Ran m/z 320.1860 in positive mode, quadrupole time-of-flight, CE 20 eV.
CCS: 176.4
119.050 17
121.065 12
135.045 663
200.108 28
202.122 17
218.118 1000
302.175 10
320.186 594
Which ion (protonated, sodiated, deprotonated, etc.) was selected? [M+H]+. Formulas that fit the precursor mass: C18H25NO4 (+1.1 ppm), C13H26ClN5O2 (+3.8 ppm), C18H26ClN3 (-8.8 ppm); 20 CHNOPSFCl formulas within 10 ppm. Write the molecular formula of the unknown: C18H25NO4. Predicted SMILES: O=C(c1cccc(CO)c1)N1CCC(OCC2CCCO2)CC1.
